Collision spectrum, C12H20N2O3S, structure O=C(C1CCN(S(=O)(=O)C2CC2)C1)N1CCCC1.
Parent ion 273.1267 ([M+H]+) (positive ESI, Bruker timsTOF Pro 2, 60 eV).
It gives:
68.050:16 69.058:2 70.029:4 70.066:40 72.082:71 80.050:3 84.082:3 94.066:2 98.060:9 98.097:4 108.082:3 110.098:4 126.092:100
